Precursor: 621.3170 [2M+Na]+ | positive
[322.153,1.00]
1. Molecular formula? C17H21N3O2
2. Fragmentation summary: 322.153 C17H21N3NaO2+
3. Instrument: Bruker timsTOF Pro 2
4. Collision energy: 20 eV
5. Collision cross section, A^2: 267.5
